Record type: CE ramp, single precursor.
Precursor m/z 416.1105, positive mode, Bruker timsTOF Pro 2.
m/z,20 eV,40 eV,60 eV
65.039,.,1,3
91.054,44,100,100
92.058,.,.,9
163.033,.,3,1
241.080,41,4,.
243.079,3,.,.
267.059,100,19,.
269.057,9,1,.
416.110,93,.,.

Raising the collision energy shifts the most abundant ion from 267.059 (C15H11N2OS+) to 91.054 (C7H7+).
{"adduct": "[M+H]+", "fragments": "267.059 C15H11N2OS+, 241.080 C14H13N2S+, 91.054 C7H7+", "formula": "C20H21N3O3S2", "smiles": "CC1(NC(=O)c2cn(Cc3ccccc3)nc2-c2cccs2)CCS(=O)(=O)C1"}
